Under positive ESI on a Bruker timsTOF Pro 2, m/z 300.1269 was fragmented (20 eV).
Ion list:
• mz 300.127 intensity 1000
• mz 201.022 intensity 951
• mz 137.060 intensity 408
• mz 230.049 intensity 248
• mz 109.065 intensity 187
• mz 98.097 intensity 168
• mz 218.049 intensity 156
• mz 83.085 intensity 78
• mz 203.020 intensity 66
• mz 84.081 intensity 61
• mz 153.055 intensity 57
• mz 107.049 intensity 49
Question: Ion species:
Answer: [M+H]+
Question: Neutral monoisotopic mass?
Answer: 299.1191
Question: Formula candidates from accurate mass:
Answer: C14H21NO4S (+1.7 ppm), C11H22FNO5S (-2.2 ppm), C12H18FN5OS (-6.6 ppm); 29 CHNOPSFCl formulas within 10 ppm
Question: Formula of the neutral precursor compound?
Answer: C14H21NO4S
Question: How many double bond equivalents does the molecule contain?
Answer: 5
Question: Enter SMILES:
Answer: COc1ccc(OC)c(S(=O)(=O)N2CCCCC2C)c1
Question: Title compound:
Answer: 1-(2,5-dimethoxybenzenesulfonyl)-2-methylpiperidine
